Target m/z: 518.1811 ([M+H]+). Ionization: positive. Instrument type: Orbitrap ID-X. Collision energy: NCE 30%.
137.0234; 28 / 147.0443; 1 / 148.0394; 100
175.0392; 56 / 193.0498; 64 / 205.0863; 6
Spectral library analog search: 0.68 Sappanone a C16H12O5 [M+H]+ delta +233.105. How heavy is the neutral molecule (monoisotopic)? 517.1737. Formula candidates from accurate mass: C29H27NO8 (+0.3 ppm), C23H25F6N5S (+0.7 ppm), C30H31NO3S2 (-1.4 ppm), C24H30F3NO6S (-1.5 ppm), C24H29Cl2N7O2 (-4.2 ppm); 196 CHNOPSFCl formulas within 5 ppm. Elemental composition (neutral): C29H27NO8. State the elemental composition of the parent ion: C29H28NO8+. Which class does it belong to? Benzene and substituted derivatives / Benzophenones. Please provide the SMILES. O=C(c1ccc(OCc2ccc3c(=O)[nH]oc3c2)c(CCC(=O)O)c1)c1ccc(OC2CCCC2)cc1O.
